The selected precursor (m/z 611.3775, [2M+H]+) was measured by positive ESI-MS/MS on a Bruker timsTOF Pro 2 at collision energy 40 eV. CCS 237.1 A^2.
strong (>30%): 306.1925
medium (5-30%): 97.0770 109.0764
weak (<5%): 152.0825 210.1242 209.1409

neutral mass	305.1852
formula	C15H23N5O2
fragments	306.1925 C15H24N5O2+, 210.1242 C10H16N3O2+, 152.0825 C7H10N3O+, 109.0764 C6H9N2+, 97.0770 C5H9N2+
smiles	CCC(NC(=O)NCc1c(C)n[nH]c1C)c1c(C)noc1C
